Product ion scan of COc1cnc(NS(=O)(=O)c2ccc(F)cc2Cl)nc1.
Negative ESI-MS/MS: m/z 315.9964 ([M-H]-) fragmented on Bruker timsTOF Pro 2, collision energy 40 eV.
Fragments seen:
        Product m/z  Relative intensity
=======================================
            101.986                   7
            107.012                  10
            113.022                   6
            128.992                  36
            134.041                  23
            141.004                   9
            160.034                   7
            173.039                   6
            192.953                  20
            193.005                   5
            232.959                 100
            236.998                  16
            237.004                   6
            237.009                   6
            266.008                   6
